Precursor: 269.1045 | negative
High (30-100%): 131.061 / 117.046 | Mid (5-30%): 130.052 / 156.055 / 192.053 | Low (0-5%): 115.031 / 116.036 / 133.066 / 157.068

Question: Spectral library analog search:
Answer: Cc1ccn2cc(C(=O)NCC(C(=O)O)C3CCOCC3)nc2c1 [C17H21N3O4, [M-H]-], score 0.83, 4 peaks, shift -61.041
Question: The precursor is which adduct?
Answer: [M-H]-
Question: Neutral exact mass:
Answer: 270.1117
Question: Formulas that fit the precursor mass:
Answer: C14H14N4O2 (+0.4 ppm), C9H14F4N4O (+5.2 ppm), C11H20F2O3S (+6.1 ppm), C8H16F2N4O4 (-8.1 ppm); 23 CHNOPSFCl formulas within 10 ppm
Question: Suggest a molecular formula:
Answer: C14H14N4O2
Question: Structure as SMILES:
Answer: NC(=O)c1ccn(-c2ccccc2NC(=O)C2CC2)n1
Question: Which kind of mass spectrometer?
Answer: Bruker timsTOF Pro 2
Question: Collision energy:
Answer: 40 eV
Question: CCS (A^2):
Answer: 165.1
